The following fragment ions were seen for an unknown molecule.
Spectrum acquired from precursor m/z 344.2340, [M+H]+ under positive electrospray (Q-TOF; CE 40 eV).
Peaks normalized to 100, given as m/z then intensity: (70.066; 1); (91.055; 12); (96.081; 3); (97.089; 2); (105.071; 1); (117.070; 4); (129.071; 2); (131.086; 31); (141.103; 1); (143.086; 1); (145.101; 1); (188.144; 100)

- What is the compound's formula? C20H29N3O2
- Structure, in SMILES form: CC(=O)N1CCN(C(=O)CN2CCC(Cc3ccccc3)C2C)CC1
